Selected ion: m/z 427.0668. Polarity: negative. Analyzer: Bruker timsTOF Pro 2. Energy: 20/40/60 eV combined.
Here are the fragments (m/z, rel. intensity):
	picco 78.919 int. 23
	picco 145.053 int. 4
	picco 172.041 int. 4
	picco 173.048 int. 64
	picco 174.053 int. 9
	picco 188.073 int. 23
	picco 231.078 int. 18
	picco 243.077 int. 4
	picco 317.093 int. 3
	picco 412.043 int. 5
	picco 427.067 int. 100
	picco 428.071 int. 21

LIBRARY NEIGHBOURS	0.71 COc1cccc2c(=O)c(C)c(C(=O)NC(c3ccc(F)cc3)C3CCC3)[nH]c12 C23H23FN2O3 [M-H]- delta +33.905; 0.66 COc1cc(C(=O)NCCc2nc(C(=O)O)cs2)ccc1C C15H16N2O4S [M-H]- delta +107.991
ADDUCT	[M-H]-
FORMULA	C21H21BrN2O3
DIAGNOSTIC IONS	78.919 = bromide
SMILES	COc1cccc2c(=O)c(C)c(C(=O)NC(C)Cc3ccccc3Br)[nH]c12
